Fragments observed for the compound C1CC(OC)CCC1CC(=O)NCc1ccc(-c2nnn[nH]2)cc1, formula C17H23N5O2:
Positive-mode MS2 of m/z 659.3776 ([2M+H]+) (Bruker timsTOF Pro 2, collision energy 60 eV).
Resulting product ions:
   mass/charge      rel_int %
      146.0708              5
      140.1063             37
      131.0611            100
      123.0792              5
      103.0545             27
       77.0397              6
CCS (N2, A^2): 252.4
